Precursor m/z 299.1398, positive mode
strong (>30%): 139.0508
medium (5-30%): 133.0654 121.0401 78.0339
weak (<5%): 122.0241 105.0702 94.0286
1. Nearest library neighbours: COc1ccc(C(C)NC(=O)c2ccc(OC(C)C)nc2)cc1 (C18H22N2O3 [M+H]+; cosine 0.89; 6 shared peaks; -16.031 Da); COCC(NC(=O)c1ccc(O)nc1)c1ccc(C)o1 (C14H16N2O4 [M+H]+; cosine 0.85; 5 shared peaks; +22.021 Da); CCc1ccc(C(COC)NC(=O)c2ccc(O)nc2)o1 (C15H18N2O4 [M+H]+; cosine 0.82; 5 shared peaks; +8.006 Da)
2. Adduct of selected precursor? [M+H]+
3. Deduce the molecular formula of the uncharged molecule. C17H18N2O3
4. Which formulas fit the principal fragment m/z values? 139.0508 C6H7N2O2+; 133.0654 C9H9O+; 122.0241 C6H4NO2+; 121.0401 C6H5N2O+; 105.0702 C8H9+; 78.0339 C5H4N+
5. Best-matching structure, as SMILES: O(CC)c1ccc(C(=O)NC2CCOc3ccccc32)cn1
6. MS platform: Bruker timsTOF Pro 2
7. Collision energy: 40 eV
8. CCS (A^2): 178.4
